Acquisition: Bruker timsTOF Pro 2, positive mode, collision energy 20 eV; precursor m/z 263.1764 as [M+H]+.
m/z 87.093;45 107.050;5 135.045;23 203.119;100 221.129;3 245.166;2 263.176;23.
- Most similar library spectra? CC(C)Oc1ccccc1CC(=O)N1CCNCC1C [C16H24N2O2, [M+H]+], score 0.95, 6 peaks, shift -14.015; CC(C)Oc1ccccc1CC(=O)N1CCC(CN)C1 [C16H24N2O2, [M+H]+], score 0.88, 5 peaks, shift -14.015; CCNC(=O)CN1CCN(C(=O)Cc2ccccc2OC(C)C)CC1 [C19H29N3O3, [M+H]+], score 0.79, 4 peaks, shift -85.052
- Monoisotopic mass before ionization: 262.1681
- Give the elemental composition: C15H22N2O2
- SMILES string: CC(C)Oc1ccccc1CC(=O)N1CCNCC1
